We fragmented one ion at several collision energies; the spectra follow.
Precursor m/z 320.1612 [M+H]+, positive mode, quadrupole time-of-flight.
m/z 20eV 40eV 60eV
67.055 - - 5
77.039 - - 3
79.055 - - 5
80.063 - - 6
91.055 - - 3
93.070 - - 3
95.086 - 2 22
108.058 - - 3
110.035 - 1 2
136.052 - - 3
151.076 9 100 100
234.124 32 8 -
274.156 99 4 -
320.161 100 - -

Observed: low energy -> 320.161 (C16H22N3O4+) base peak; high energy -> 151.076 (C9H11O2+) base peak.
Assign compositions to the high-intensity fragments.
274.156 C15H20N3O2+; 234.124 C12H16N3O2+; 151.076 C9H11O2+; 95.086 C7H11+
Neutral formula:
C16H21N3O4
What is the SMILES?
CCc1cc(C(=O)Nc2cnn(C(C)(C)C(=O)O)c2)oc1CC
